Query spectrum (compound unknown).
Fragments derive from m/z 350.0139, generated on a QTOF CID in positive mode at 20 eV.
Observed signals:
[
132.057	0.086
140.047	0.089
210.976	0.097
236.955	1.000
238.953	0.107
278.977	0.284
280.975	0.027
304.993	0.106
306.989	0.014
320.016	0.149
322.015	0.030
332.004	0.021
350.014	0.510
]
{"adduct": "[M+H]+", "formula": "C14H12BrN3O3", "smiles": "CCc1nonc1NC(=O)c1oc2ccc(Br)cc2c1C"}
